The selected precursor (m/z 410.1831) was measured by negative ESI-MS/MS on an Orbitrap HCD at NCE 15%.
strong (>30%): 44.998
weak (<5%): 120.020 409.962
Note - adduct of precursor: [M+HCOO]-. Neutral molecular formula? C20H23N5O2. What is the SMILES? N#Cc1nccnc1OC1CCCN(C(=O)NCCCc2ccccc2)C1.
